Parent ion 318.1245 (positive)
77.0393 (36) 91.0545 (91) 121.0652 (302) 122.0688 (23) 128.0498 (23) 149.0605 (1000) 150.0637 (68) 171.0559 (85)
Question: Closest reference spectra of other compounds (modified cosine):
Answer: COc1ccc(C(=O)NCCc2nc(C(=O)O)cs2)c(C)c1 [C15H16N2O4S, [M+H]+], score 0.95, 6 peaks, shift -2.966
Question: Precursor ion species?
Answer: [M+H]+
Question: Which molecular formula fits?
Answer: C19H15N3O2
Question: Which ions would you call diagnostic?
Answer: 77.0393 = phenyl
Question: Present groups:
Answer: methoxy; benzene ring; pyridine
Question: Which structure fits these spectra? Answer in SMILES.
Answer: COc1ccc(-c2nc(-c3nccc4ccccc34)no2)c(C)c1
Question: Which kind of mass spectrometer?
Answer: Bruker timsTOF Pro 2
Question: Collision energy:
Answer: 40 eV
